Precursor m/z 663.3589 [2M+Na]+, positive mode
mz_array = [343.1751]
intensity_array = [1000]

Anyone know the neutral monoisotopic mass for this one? 320.1848. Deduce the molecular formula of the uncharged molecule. C16H24N4O3. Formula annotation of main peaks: 343.1751 C16H24N4NaO3+. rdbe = 7. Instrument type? Bruker timsTOF Pro 2. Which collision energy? 60 eV. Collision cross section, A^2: 282.3.
